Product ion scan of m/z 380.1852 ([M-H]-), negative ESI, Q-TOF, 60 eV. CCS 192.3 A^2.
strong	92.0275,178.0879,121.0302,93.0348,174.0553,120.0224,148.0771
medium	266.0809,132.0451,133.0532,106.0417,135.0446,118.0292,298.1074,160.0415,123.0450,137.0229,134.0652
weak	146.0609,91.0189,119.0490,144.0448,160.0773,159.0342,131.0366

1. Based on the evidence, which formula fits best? C23H27NO4
2. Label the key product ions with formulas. 266.0809 C16H12NO3-, 178.0879 C10H12NO2-, 174.0553 C10H8NO2-, 148.0771 C9H10NO-, 121.0302 C7H5O2-, 120.0224 C7H4O2-, 93.0348 C6H5O-, 92.0275 C6H4O-
3. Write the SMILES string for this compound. O=C(c1ccc(OC2CCCCC2)cc1)N1CCOC(c2cccc(O)c2)C1
